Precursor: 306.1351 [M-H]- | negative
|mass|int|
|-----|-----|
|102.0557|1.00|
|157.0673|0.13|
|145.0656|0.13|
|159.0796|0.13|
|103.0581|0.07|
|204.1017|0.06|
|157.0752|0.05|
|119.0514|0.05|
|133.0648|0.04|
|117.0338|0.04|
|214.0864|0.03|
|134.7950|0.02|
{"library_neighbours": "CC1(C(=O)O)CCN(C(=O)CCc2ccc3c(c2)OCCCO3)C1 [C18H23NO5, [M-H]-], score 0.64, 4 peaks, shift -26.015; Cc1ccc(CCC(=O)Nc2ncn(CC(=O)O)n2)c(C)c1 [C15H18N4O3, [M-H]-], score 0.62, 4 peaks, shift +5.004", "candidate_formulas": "C16H21NO5 (+1.3 ppm), C13H22FNO6 (-2.4 ppm), C9H18FN7O4 (+6.3 ppm), C13H25NO5S (-9.7 ppm), C12H22F5NS (+10.0 ppm); 25 CHNOPSFCl formulas within 10 ppm", "formula": "C16H21NO5", "precursor_ion": "C16H20NO5-", "fragments": "157.0673 C11H9O-; 145.0656 C10H9O-; 102.0557 C4H8NO2-", "groups": "carboxylic acid, amide, benzene ring", "smiles": "CCN(CC(=O)O)C(=O)CCc1ccc2c(c1)OCCCO2", "instrument": "Bruker timsTOF Pro 2", "collision_energy": "60 eV", "ccs": "238.2"}
